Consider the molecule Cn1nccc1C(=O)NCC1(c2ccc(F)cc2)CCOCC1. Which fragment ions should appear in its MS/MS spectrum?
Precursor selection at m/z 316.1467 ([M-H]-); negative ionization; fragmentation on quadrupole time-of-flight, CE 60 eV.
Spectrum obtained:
# Big peaks [> 30 %]
81.046 [C4H5N2-],141.071 [C11H9-],147.061 [C10H8F-],159.061 [C11H8F-],175.057 [C11H8FO-]
# Mid-size peaks [5–30 %]
95.031 [C6H4F-],145.045 [C10H6F-],157.064 [C11H9O-]
